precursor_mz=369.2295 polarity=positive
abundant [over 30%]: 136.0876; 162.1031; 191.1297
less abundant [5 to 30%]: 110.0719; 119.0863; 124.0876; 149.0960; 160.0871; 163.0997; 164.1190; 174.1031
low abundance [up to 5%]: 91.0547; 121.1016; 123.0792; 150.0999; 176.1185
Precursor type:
[M+H]+
Uncharged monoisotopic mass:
368.2212
From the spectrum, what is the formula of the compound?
C21H28N4O2
Top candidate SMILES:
C1(c2nc(C3CCCN(C(=O)COc4c(C)cc(C)cc4C)C3)n[nH]2)CC1
Which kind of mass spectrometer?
Bruker timsTOF Pro 2
Which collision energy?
60 eV
Collision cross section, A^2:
190.1
